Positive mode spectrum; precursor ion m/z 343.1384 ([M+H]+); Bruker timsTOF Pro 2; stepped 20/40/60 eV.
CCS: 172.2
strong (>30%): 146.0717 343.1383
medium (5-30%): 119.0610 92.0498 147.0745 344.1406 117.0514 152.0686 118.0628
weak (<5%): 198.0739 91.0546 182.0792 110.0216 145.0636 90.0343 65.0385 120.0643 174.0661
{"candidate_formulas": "C16H21F2N2O2P (+0.7 ppm), C15H17F3N4O2 (+2.2 ppm), C14H27FO4S2 (-6.9 ppm), C11H24Cl2N6O2 (-7.8 ppm); 68 CHNOPSFCl formulas within 10 ppm", "formula": "C15H17F3N4O2", "fragments": "198.0739 C7H11F3NO2+, 152.0686 C6H9F3N+, 146.0717 C8H8N3+, 92.0498 C6H6N+", "smiles": "Cc1cnc2c(cnn2CC(=O)N(CC(F)(F)F)C2CCOC2)c1"}
